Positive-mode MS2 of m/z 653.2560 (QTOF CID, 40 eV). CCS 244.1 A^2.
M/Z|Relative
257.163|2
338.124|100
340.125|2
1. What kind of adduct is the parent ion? [2M+Na]+
2. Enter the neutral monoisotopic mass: 315.1331
3. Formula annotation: C15H17N5O3
